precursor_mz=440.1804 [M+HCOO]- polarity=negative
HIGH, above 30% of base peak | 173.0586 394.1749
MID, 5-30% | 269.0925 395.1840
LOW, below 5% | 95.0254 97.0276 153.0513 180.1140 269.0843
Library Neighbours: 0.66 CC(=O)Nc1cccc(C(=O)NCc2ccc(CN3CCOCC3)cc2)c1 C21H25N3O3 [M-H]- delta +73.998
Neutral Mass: 395.1821
Candidate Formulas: C20H24F3N3O2 (+0.3 ppm), C22H28ClF2NO (-1.4 ppm), C19H26FN3O5 (-8.7 ppm), C10H28F2N7O5P (-9.0 ppm), C18H32F2NO2PS (-9.5 ppm); 84 CHNOPSFCl formulas within 10 ppm
Formula: C20H24F3N3O2
Fragments: 394.1749 C20H23F3N3O2-, 180.1140 C9H14N3O-, 173.0586 C9H8F3-
Groups: amide; benzene ring; trifluoromethyl
Smiles: CC(Cc1nc(CC(=O)NC2CCCCC2)no1)c1cccc(C(F)(F)F)c1
Instrument: Bruker timsTOF Pro 2
Collision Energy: stepped 20/40/60 eV
Ccs: 205.2
